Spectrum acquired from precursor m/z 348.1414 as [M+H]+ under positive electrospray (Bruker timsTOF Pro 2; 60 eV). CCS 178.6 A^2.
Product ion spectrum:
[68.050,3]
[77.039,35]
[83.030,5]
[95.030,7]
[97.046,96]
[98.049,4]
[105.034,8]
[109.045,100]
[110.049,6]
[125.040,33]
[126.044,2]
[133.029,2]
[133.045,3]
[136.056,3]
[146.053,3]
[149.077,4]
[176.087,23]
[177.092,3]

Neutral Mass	347.1333
Precursor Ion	C19H20F2NO3+
Fragments	176.087 C11H11FN+, 109.045 C7H6F+, 105.034 C7H5O+
Diagnostic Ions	109.045 = fluorobenzyl
Formula	C19H19F2NO3
Rdbe	10
Groups	carboxylic acid, alcohol, tertiary amine, benzene ring, pyrrolidine, aryl fluoride
Smiles	O=C(O)C(c1ccccc1F)N1CCC(O)(Cc2ccc(F)cc2)C1
